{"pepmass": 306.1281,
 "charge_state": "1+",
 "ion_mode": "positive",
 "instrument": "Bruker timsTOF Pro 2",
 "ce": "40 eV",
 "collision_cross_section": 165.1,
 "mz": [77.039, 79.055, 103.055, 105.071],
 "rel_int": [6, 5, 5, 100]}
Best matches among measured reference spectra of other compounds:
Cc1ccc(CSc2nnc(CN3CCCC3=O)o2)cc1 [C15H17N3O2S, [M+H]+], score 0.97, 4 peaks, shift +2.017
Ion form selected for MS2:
[M+H]+
Exact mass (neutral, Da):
305.1198
Formula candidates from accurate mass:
C15H19N3O2S (+3.4 ppm), C12H23ClF3NS (+5.4 ppm), C17H17F2NO2 (-6.3 ppm), C12H15N7O3 (-9.2 ppm); 42 CHNOPSFCl formulas within 10 ppm
Give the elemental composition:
C15H19N3O2S
Fragmentation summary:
105.071 C8H9+; 103.055 C8H7+; 79.055 C6H7+; 77.039 C6H5+
The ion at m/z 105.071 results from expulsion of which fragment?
C7H11N3O2S
Is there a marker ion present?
77.039 = phenyl
What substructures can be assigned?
thioether, benzene ring
Canonical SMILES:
Cc1ccccc1CSc1n[nH]c(=O)n1CC1CCCO1
What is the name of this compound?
3-{[(2-methylphenyl)methyl]sulfanyl}-4-[(oxolan-2-yl)methyl]-4,5-dihydro-1H-1,2,4-triazol-5-one
